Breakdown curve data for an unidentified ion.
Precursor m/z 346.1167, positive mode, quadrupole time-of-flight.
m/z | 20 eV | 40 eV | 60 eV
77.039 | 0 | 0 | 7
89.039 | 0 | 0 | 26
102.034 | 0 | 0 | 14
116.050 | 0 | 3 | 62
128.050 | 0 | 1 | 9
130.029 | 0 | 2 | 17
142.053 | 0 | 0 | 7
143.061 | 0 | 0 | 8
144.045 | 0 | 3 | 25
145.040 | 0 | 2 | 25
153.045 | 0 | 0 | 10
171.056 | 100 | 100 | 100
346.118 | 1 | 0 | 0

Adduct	[M+H]+
Fragments	171.056 C10H7N2O+; 130.029 C8H4NO+; 116.050 C8H6N+; 102.034 C7H4N+; 89.039 C7H5+
Formula	C18H14F3N3O
Smiles	O=C(NCc1cccc(C(F)(F)F)c1)c1ccccc1-n1cccn1
